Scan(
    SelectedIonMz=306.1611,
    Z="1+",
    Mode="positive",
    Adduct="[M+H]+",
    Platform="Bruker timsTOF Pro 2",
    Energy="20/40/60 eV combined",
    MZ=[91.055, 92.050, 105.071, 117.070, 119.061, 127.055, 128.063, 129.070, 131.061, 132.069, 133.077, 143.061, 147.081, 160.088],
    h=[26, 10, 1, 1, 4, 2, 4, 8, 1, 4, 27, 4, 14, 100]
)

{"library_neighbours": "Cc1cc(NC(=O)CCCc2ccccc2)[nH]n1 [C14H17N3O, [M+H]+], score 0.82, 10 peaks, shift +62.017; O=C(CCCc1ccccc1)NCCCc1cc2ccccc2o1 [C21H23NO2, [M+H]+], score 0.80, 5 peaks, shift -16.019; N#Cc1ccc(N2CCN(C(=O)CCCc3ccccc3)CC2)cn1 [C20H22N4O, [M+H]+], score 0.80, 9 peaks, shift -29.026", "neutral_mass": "305.1528", "formula": "C19H19N3O", "precursor_ion": "C19H20N3O+", "fragments": "160.088 C9H10N3+; 147.081 C10H11O+; 91.055 C7H7+", "name": "4-phenyl-N-[2-(1H-pyrazol-1-yl)phenyl]butanamide", "smiles": "O=C(CCCc1ccccc1)Nc1ccccc1-n1cccn1"}
